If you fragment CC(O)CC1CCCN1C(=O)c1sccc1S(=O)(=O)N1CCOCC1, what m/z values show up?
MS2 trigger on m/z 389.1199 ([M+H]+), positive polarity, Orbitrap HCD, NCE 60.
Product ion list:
large: 85.0518 [C4H7NO+]; 70.0648 [C4H8N+]; 95.0851 [C7H11+]; 67.0539 [C5H7+] | medium: 174.9516 [C5H3O3S2+]; 190.9464; 201.9626 [C6H4NO3S2+]; 55.0540 [C4H7+]; 260.0043 [C9H10NO4S2+]; 56.0492 [C3H6N+]; 208.9569; 93.0695 [C7H9+]; 142.9616; 69.0695 [C5H9+]; 161.0290 [C9H7NS+]; 45.0333 [C2H5O+]; 189.9623 [C5H4NO3S2+]; 86.9896; 71.0488 [C4H7O+]; 112.1119 [C7H14N+]
